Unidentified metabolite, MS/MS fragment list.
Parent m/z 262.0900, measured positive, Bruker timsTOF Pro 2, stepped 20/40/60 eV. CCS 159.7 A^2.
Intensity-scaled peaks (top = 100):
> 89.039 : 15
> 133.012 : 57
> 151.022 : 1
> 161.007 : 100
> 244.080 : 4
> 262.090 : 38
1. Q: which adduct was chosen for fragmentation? [M+H]+
2. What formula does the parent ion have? C14H16NO2S+
3. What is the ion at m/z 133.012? C8H5S+
4. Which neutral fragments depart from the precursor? H2O (water) to 244.080
5. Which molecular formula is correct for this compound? C14H15NO2S
6. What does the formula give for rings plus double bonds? 8
7. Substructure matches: amide, alcohol, benzene ring, piperidine, thiophene
8. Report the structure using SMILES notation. O=C(c1ccc2sccc2c1)N1CCC(O)CC1
